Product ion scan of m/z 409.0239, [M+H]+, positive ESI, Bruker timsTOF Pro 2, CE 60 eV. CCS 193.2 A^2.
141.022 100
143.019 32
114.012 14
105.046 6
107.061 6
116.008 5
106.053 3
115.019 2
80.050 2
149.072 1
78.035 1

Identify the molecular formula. C15H12ClF3N2O4S. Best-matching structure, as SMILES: CC(=O)Nc1ccc(NS(=O)(=O)c2ccc(OC(F)(F)F)cc2)cc1Cl.
